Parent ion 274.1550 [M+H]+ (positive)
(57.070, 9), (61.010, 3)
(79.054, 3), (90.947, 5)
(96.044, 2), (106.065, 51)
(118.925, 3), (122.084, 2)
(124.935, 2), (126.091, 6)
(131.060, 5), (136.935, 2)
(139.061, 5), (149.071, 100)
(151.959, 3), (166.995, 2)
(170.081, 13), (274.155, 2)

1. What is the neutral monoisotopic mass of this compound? 273.1477
2. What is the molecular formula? C15H19N3O2
3. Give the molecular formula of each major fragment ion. 149.071 C8H9N2O+; 131.060 C8H7N2+; 126.091 C7H12NO+; 106.065 C7H8N+; 57.070 C4H9+
4. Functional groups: amide, pyridine
5. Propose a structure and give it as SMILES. CCc1cccnc1NC(=O)c1cc(C(C)(C)C)on1
6. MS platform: Orbitrap ID-X
7. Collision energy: 45% (normalized)
